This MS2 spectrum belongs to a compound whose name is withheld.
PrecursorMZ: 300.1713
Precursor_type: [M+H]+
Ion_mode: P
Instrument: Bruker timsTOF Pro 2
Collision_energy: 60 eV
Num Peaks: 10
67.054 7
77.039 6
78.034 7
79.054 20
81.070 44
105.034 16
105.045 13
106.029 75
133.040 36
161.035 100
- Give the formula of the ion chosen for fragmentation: C17H22N3O2+
- Annotated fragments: 161.035 C8H5N2O2+; 133.040 C7H5N2O+; 105.034 C7H5O+; 81.070 C6H9+; 79.054 C6H7+
- State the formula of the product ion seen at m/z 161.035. C8H5N2O2+
- Interpret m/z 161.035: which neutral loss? C9H17N
- Suggest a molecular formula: C17H21N3O2
- What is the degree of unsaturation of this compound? 9
- What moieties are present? amide, phenol, benzene ring, pyrazole
- 2D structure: O=C(NC1C2CCCC1CCC2)c1n[nH]c2ccc(O)cc12
